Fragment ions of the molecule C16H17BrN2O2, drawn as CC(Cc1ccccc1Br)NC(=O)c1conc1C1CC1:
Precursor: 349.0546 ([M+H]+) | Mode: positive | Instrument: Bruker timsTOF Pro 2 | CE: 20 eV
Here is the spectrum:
≤ 5 %:
68.014 [C3H2NO+]
5–30 %:
108.045 [C6H6NO+] / 153.066 [C7H9N2O2+] / 196.996 [C9H10Br+]
> 30 %:
136.040 [C7H6NO2+] / 168.965 [C7H6Br+] / 349.055 [C16H18BrN2O2+]
CCS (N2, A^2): 166.3
